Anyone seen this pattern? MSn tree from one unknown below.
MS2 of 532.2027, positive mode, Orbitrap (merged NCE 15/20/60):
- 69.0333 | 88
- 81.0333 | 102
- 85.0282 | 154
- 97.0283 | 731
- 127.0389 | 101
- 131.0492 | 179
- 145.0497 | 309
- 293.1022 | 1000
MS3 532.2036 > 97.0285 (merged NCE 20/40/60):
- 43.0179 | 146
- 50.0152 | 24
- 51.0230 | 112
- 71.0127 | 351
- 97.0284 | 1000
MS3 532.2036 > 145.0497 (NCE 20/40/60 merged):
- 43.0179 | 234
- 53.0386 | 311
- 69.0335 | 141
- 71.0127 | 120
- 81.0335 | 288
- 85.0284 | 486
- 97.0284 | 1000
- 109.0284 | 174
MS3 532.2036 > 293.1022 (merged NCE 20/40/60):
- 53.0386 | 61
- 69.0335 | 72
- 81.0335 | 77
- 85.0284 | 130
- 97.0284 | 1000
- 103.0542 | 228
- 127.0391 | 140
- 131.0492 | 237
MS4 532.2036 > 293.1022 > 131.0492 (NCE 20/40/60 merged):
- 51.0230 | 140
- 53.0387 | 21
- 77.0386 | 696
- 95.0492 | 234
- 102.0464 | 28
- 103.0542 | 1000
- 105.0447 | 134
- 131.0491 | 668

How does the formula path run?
C23H34NO13+ -(C18H29NO11)-> C5H5O2+
C23H34NO13+ -(C17H25NO9)-> C6H9O4+
C23H34NO13+ -(C8H17NO7)-> C15H17O6+ -(C6H10O5)-> C9H7O+
1. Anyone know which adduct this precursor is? [M+NH4]+
2. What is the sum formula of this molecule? C23H30O13
3. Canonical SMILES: CC(=O)OCC1OC(OC2(CO)OC(CO)C(OC(=O)C=Cc3ccccc3)C2O)C(O)C(O)C1O
